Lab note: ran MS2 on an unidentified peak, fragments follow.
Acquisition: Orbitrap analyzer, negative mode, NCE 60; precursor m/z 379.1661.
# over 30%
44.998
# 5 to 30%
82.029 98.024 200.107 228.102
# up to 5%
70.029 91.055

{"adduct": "[M+HCOO]-", "formula": "C21H22N2O2", "smiles": "c1(N2CC(C(=O)NCC3CC3c3ccccc3)CC2=O)ccccc1"}
